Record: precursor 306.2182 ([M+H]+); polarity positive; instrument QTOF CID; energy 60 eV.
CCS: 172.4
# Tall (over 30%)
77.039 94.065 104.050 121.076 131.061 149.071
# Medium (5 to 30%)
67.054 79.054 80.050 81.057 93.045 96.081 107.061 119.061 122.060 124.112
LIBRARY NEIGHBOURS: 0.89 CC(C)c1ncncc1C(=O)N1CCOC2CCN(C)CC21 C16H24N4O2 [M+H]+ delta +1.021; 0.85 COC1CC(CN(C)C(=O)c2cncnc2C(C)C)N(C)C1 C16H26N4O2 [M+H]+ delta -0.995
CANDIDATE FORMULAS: C10H27N9S (-0.3 ppm), C17H27N3O2 (+2.0 ppm), C16H32ClNO2 (-4.0 ppm), C12H28ClN7 (+4.8 ppm); 10 CHNOPSFCl formulas within 10 ppm
FORMULA: C17H27N3O2
SMILES: COCCC1CCCCN(C(=O)c2cncnc2C(C)C)C1
